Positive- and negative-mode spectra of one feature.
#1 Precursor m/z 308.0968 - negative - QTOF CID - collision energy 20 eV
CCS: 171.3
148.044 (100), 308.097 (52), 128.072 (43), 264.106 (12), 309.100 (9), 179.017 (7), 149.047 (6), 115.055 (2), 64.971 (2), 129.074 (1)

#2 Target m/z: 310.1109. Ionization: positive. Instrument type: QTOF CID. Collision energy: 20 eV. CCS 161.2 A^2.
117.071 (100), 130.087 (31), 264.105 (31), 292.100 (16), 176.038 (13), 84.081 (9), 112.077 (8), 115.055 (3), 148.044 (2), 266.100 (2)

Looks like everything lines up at 309.1041 from 308.0968 as [M-H]-; 309.1036 from 310.1109 as [M+H]+ neutral.
Formula: C15H19NO4S
Fragments: from the [M-H]- precursor, 264.106 C14H18NO2S-; 179.017 C9H7O2S-; 148.044 C5H10NO2S-; 128.072 C6H10NO2-
Smiles: O=C(O)C1CCCN(S(=O)(=O)C2Cc3ccccc3C2)C1
